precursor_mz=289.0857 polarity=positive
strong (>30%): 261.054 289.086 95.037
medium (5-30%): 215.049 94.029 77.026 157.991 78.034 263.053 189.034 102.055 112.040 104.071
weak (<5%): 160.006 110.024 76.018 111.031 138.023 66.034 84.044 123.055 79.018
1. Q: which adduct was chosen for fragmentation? [M+H]+
2. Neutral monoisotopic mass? 288.0780
3. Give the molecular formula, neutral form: C11H16N2O5S
4. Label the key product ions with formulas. 261.054 C9H13N2O5S+, 215.049 C8H11N2O3S+, 95.037 C5H5NO+, 94.029 C5H4NO+, 77.026 C5H3N+
5. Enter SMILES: CCOc1ccc(S(=O)(=O)N(C)C(C)C(=O)O)cn1
6. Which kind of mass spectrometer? Bruker timsTOF Pro 2
7. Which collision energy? 20/40/60 eV combined
8. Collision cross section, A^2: 161.7
